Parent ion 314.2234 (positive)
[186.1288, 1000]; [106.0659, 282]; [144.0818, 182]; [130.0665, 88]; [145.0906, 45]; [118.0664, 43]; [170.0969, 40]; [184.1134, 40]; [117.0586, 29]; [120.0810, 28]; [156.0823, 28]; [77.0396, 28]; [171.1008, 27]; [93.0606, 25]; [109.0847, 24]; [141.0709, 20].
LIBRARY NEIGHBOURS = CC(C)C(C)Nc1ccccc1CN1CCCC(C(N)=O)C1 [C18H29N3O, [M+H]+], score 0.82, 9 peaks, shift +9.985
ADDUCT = [M+H-CH3OH]+
NEUTRAL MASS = 345.2416
CANDIDATE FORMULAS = C13H31N9S (+0.1 ppm), C20H31N3O2 (+2.1 ppm), C10H29F2N9O2 (+3.2 ppm), C18H30F3N3 (+9.1 ppm); 15 CHNOPSFCl formulas within 10 ppm
FORMULA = C20H31N3O2
SMILES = COC1CCC(Nc2ccccc2CN2CCCC(C(N)=O)C2)CC1
INSTRUMENT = Bruker timsTOF Pro 2
COLLISION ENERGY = stepped 20/40/60 eV
CCS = 172.4
